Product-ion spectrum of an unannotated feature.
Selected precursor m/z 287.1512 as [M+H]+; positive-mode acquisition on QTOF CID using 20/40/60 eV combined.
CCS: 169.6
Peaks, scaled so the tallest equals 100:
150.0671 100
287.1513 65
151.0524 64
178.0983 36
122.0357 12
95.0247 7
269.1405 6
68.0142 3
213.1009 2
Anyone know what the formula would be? C15H18N4O2. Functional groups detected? amide; pyridine; pyrazole. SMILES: CCN(C(=O)c1cc2n(n1)CCCO2)c1cccnc1C.
